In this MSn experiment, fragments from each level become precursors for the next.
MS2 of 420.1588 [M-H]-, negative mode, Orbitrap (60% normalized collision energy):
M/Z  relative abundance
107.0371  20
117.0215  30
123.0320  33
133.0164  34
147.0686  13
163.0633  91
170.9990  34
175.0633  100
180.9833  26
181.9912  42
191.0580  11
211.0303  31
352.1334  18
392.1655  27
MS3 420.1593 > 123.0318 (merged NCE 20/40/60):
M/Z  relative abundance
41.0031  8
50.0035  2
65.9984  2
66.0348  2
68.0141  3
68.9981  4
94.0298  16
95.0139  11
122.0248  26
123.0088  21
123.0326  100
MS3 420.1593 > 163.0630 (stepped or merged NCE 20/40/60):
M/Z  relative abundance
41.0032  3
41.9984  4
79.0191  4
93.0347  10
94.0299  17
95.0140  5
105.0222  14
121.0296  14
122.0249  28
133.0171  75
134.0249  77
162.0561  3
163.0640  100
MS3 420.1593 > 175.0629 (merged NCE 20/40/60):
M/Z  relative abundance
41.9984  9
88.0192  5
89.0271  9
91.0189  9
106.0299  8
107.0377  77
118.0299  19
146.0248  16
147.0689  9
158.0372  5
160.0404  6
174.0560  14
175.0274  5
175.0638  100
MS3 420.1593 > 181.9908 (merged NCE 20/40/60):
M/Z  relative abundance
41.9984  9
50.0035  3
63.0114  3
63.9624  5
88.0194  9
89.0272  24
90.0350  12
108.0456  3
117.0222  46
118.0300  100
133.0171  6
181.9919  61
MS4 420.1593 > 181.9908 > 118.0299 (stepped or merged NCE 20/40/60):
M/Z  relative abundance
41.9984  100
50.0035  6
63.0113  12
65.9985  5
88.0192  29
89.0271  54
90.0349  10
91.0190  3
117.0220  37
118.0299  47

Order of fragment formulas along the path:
C20H26N3O5S- -(C11H17N2O3S)-> C9H9NO2-
C20H26N3O5S- -(C10H17N2O3S)-> C10H9NO2-
C20H26N3O5S- -(C13H22N2O2)-> C7H4NO3S- -(O2S)-> C7H4NO-
{"formula": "C20H27N3O5S", "smiles": "c12ccc(S(=O)(=O)N3CCC(C(=O)N4CCCC4)CC3)cc1NC(=O)C(CC)O2", "name": "2-ETHYL-6-{[4-(PYRROLIDINE-1-CARBONYL)PIPERIDIN-1-YL]SULFONYL}-3,4-DIHYDRO-2H-1,4-BENZOXAZIN-3-ONE"}
